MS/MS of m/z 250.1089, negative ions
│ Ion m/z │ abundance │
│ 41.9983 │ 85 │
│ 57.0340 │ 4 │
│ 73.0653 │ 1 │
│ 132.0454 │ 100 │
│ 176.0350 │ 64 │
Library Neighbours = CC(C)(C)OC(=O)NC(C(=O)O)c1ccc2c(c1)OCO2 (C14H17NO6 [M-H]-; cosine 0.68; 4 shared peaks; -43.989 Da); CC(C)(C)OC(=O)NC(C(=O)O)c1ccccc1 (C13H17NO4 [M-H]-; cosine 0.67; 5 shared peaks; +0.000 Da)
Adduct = [M-H]-
Formula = C13H17NO4
Fragments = 176.0350 C9H6NO3-; 132.0454 C8H6NO-; 41.9983 CNO-
Diagnostic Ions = 41.9983 = cyanate
Smiles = Cc1cccc(NC(=O)OC(C)(C)C)c1C(=O)O
Name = Boc-2-amino-6-methylbenzoic acid
Instrument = Orbitrap ID-X, MSn scans merged into one pseudo-MS2
Collision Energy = NCE 15/20/40/60 merged
